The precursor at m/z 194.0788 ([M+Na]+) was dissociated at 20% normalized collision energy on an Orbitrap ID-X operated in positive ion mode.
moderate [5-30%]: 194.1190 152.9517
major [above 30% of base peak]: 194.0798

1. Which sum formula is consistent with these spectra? C8H13NO3
